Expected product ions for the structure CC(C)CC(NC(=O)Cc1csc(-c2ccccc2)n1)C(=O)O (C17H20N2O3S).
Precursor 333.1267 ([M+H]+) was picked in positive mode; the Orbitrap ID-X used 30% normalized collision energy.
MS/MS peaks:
86.096(40)[C5H12N+]  132.102(5)[C6H14NO2+]  174.037(100)[C10H8NS+]  202.032(68)[C11H8NOS+]  220.043(23)[C11H10NO2S+]  269.111(2)[C16H17N2S+]  287.121(61)[C16H19N2OS+]  333.127(8)[C17H21N2O3S+]
